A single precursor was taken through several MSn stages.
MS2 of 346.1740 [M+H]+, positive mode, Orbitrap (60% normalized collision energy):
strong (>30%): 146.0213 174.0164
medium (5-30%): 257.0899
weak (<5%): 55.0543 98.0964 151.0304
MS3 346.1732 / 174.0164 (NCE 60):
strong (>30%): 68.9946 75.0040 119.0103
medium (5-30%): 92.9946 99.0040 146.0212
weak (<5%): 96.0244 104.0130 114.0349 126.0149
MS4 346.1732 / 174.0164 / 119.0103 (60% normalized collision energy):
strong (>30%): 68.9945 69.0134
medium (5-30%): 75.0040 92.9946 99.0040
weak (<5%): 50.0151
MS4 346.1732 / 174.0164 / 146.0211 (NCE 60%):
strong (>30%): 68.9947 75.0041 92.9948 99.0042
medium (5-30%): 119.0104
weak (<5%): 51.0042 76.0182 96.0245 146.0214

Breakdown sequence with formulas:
C16H23F3N3O2+, minus C9H20N2O gives C7H3F3NO+, minus C2HNO gives C5H2F3+
C16H23F3N3O2+, minus C9H20N2O gives C7H3F3NO+, minus CO gives C6H3F3N+
Suggest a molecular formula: C16H22F3N3O2
Deduced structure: C1C(C)N(CC(C)(C)O)CCN1C(=O)c1ccncc1C(F)(F)F
Common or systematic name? 2-methyl-1-{2-methyl-4-[3-(trifluoromethyl)pyridine-4-carbonyl]piperazin-1-yl}propan-2-ol
